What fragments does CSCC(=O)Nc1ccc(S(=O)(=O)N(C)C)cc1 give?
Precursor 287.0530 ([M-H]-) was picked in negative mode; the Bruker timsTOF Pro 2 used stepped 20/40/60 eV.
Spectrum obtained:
(91.0432, 24) <C6H5N->;
(107.0384, 24);
(118.0302, 3) <C7H4NO->;
(133.0533, 2) <C8H7NO->;
(155.0047, 37) <C6H5NO2S->;
(179.0411, 6) <C9H9NOS->;
(199.0547, 100) <C8H11N2O2S->;
(287.0526, 33) <C11H15N2O3S2->
CCS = 166.8
